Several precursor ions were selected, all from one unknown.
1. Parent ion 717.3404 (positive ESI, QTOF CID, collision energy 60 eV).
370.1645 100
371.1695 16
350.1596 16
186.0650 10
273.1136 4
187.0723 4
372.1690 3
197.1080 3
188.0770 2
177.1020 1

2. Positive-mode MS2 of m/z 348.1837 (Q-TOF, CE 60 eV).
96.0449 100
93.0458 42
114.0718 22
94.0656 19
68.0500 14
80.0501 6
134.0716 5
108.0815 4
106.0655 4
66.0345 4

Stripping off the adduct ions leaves 347.1756 from 717.3404 as [2M+Na]+; 347.1764 from 348.1837 as [M+H]+.
Elemental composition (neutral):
C17H22FN5O2
Assign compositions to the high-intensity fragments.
from the [M+H]+ precursor, 134.0716 C7H8N3+; 114.0718 C6H9FN+; 96.0449 C5H6NO+; 94.0656 C6H8N+; 68.0500 C4H6N+
Predicted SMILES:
Cc1cnc(C(=O)N(C)CC2CC(F)CN2Cc2cc(C)no2)cn1
